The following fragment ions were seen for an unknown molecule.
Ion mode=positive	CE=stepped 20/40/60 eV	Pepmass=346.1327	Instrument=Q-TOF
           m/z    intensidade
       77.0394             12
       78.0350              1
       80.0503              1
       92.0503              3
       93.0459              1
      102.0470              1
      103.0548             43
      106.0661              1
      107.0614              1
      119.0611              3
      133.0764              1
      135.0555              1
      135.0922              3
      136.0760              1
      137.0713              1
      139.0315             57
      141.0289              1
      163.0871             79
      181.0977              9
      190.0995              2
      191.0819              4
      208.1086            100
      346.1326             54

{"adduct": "[M+H]+", "formula": "C18H20ClN3O2", "smiles": "c1c(N2CCOCC2)ccnc1C(=O)NC(C)c1cccc(Cl)c1"}
